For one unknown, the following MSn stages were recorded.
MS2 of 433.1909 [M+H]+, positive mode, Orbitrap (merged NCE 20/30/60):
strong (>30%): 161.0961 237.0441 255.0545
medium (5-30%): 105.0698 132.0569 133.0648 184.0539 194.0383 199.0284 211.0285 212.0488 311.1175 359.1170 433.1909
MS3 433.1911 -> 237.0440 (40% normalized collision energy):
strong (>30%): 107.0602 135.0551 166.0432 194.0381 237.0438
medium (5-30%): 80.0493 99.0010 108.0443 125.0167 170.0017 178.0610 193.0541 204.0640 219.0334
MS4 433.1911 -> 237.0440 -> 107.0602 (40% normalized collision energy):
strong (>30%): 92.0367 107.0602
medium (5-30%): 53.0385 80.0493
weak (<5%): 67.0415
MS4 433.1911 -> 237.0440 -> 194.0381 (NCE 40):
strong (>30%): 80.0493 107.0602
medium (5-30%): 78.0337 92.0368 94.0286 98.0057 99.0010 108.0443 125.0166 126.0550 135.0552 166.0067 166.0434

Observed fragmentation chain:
C21H29N4O4S+ -(C12H20O2)-> C9H9N4O2S+ -(CHNO)-> C8H8N3OS+
What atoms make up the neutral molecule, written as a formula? C21H28N4O4S
Compound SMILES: CCc1ccc(OCC(O)Cn2c(SC(C)CC)nc3c2c(=O)[nH]c(=O)n3C)cc1
Identify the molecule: 8-butan-2-ylsulfanyl-7-[3-(4-ethylphenoxy)-2-hydroxypropyl]-3-methylpurine-2,6-dione
